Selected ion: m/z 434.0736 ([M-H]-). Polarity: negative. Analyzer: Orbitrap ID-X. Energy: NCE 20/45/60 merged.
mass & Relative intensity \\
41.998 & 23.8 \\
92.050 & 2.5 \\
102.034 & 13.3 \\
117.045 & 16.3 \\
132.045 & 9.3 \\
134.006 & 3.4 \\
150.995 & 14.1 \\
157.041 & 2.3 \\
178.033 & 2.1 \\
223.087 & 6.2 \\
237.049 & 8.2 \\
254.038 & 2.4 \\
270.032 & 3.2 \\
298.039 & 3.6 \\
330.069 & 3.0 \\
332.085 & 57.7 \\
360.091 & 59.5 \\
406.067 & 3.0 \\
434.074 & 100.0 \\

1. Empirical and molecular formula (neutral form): C23H18ClN3O2S
2. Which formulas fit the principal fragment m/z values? 360.091 C21H15ClN3O-, 117.045 C7H5N2-, 41.998 CNO-
3. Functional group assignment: amide, lactam, thioether, benzene ring, aryl chloride
4. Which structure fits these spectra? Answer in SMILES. O=C(NN=Cc1ccc(Cl)cc1)c1ccc(N2C(=O)CSC2c2ccccc2)cc1
5. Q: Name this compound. N'-(4-chlorobenzylidene)-4-(4-oxo-2-phenyl-1,3-thiazolidin-3-yl)benzohydrazide
